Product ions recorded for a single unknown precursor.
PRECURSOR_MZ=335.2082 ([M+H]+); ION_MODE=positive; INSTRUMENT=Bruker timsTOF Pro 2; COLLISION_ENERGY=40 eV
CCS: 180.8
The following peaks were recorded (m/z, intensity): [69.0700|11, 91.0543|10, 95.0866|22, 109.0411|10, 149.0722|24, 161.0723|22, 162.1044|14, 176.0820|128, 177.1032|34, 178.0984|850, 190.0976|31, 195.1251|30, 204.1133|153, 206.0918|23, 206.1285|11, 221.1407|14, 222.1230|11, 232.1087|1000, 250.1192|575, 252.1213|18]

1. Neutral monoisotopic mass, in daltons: 334.2005
2. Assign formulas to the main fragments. 250.1192 C12H16N3O3+, 232.1087 C12H14N3O2+, 204.1133 C11H14N3O+, 178.0984 C9H12N3O+, 176.0820 C9H10N3O+
3. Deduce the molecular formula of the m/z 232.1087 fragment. C12H14N3O2+
4. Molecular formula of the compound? C17H26N4O3
5. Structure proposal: CC(OC1CCCC1)C(=O)N1CCCC(c2cc(C(N)=O)[nH]n2)C1
6. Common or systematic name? 3-{1-[2-(cyclopentyloxy)propanoyl]piperidin-3-yl}-1H-pyrazole-5-carboxamide
